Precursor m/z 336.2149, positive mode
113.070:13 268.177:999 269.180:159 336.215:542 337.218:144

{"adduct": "[M+H]+", "formula": "C15H25N7O2", "fragments": "268.177 C12H22N5O2+", "smiles": "O=C(NCCn1ccnc1)N1CCN(C(=O)N2CCNCC2)CC1", "instrument": "Bruker timsTOF Pro 2", "collision_energy": "20 eV", "ccs": "173.3"}
